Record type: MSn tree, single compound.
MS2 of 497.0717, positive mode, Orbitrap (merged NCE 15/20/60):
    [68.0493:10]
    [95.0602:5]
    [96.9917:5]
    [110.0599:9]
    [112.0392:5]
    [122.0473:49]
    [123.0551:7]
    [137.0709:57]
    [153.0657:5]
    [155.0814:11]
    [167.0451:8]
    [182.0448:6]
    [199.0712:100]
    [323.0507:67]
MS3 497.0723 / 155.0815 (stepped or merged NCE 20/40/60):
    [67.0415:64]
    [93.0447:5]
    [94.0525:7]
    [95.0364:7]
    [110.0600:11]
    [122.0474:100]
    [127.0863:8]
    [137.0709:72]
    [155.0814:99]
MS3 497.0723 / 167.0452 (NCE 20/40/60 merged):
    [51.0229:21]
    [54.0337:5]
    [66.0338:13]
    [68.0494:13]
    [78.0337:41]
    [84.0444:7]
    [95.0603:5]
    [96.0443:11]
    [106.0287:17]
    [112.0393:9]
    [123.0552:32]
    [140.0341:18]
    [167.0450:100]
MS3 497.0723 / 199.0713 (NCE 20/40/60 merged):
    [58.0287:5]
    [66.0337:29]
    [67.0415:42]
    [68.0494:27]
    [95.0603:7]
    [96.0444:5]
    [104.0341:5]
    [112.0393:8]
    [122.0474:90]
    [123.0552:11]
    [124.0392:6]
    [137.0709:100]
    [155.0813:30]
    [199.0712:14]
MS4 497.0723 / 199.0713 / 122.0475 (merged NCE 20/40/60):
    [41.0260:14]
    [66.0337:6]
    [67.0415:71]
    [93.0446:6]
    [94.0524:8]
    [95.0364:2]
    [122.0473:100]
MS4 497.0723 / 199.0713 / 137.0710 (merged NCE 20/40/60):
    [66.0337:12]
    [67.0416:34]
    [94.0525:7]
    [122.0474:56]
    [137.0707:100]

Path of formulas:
C15H19F2N6O7S2+, minus C8H12F2N4O4S2 gives C7H7N2O3+
C15H19F2N6O7S2+, minus C7H8F2N4O3S2 gives C8H11N2O4+, minus C2H5O3 gives C6H6N2O+
{"adduct": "[M+H]+", "formula": "C15H18F2N6O7S2", "smiles": "COC1(NC(=O)CSC(F)F)C(=O)N2C(C(=O)O)=C(CSc3nnnn3CCO)COC21", "name": "Flomoxef"}
